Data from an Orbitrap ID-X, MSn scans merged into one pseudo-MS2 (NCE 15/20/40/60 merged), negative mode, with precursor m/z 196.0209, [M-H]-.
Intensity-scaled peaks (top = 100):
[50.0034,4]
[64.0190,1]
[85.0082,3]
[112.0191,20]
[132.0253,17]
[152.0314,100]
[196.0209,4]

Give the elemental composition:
C9H5F2NO2
functional_groups:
carboxylic acid, benzene ring, indole, aryl fluoride
Putative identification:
4,5-DIFLUORO-1H-INDOLE-2-CARBOXYLIC ACID
Proposed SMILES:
O=C(O)c1cc2c(F)c(F)ccc2[nH]1
